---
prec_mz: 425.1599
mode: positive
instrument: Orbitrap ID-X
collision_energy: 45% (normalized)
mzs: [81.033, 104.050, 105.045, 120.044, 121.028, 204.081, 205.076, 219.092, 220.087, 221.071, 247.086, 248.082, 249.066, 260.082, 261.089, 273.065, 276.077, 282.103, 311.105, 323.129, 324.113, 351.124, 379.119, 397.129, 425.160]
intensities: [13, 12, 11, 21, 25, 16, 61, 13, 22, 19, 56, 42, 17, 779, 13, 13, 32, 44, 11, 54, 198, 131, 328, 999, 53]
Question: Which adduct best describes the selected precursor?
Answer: [M+H]+
Question: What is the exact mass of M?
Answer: 424.1535
Question: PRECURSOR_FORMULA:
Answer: C25H21N4O3+
Question: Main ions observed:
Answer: 397.129 C23H17N4O3+; 379.119 C23H15N4O2+; 351.124 C22H15N4O+; 323.129 C21H15N4+; 260.082 C16H10N3O+
Question: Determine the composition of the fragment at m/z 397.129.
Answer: C23H17N4O3+
Question: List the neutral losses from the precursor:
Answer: C2H4 (ethylene) to 397.129; C2H6O (ethanol) to 379.119; C3H6O2 (C3H6O2 (methyl acetate or propionic acid)) to 351.124
Question: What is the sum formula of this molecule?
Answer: C25H20N4O3
Question: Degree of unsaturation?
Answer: 18
Question: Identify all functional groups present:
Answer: ester, amide, benzene ring, pyridine, pyrimidine
Question: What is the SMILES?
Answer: CCOC(=O)c1cccc(NC(=O)c2cnc(-c3ccccc3)nc2-c2ccncc2)c1
Question: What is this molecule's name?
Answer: ETHYL 3-[2-PHENYL-4-(PYRIDIN-4-YL)PYRIMIDINE-5-AMIDO]BENZOATE
